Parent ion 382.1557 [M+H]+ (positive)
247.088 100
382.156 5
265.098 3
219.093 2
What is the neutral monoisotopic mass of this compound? 381.1489. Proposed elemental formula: C21H20FN3O3. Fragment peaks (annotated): 247.088 C13H12FN2O2+. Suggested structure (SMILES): CCCOc1cn(-c2ccc(F)cc2)nc1C(=O)Nc1cccc(C(C)=O)c1. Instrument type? Orbitrap ID-X. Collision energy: NCE 20.
